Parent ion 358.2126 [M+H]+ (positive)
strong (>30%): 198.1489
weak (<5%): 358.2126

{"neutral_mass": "357.2052", "formula": "C20H27N3O3", "precursor_ion": "C20H28N3O3+", "smiles": "C1CC2(CCO1)COCCN(C(C)c1nc(-c3ccccc3C)no1)C2", "instrument": "Orbitrap ID-X", "collision_energy": "15% (normalized)"}
